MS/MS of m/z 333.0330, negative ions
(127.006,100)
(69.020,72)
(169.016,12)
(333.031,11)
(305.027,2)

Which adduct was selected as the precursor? [M-H]-. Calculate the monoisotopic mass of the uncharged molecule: 334.0404. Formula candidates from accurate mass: C13H11ClN6OS (-0.2 ppm), C10H11F5N2O3S (-2.3 ppm), C9H12FN6O3PS (-3.1 ppm), C10H18Cl2FN2O3P (-4.0 ppm); 58 CHNOPSFCl formulas within 5 ppm. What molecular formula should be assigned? C13H11ClN6OS. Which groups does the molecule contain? amide; pyridine; thiophene; aryl chloride. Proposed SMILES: O=C(CC(c1ccsc1)n1cnnn1)Nc1ccc(Cl)cn1. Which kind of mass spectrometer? Orbitrap ID-X. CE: NCE 15%.
